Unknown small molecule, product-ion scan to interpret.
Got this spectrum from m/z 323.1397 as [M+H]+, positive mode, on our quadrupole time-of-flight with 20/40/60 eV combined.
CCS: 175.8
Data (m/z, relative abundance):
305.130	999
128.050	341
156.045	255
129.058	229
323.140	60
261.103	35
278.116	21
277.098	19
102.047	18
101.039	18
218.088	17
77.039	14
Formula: C19H18N2O3
Smiles: CCOc1ccc(NC(=O)c2cncc3ccccc23)cc1CO
